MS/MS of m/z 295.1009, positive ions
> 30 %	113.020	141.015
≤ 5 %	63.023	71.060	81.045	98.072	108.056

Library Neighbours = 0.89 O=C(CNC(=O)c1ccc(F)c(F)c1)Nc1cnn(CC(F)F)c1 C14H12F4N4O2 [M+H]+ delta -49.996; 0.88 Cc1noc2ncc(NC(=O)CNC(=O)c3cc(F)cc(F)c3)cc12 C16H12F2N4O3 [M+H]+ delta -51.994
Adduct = [M+H]+
Neutral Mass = 294.0928
Candidate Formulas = C15H16ClFN2O (+0.4 ppm), C10H13F3N4O3 (-1.2 ppm), C13H12F2N4O2 (+2.7 ppm); 38 CHNOPSFCl formulas within 10 ppm
Formula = C13H12F2N4O2
Smiles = Cn1cc(NC(=O)CNC(=O)c2cc(F)cc(F)c2)cn1
Name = 2-[(3,5-difluorophenyl)formamido]-N-(1-methyl-1H-pyrazol-4-yl)acetamide
Instrument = Bruker timsTOF Pro 2
Collision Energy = 60 eV
Ccs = 173.5
